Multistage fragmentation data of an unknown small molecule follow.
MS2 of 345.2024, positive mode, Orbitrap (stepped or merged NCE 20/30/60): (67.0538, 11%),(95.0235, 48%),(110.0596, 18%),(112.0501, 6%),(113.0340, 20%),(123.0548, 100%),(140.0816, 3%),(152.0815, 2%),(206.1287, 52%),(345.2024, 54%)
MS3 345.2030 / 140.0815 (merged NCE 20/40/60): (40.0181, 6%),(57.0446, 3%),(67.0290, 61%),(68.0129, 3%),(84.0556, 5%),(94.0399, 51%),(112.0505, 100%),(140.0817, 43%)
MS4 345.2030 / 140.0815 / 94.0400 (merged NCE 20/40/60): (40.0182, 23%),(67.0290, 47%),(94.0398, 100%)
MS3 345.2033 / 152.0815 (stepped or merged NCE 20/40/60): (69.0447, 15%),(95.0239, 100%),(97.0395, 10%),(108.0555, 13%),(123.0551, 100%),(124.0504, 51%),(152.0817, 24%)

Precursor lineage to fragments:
C17H25N6O2+, minus C11H15N3O gives C6H10N3O+, minus C2H6O gives C4H4N3+
C17H25N6O2+, minus C10H15N3O gives C7H10N3O+
adduct	[M+H]+
formula	C17H24N6O2
smiles	CCOc1nccnc1NC1CCN(C(=O)c2ccnn2CC)CC1
name	3-ETHOXY-N-[1-(1-ETHYL-1H-PYRAZOLE-5-CARBONYL)PIPERIDIN-4-YL]PYRAZIN-2-AMINE
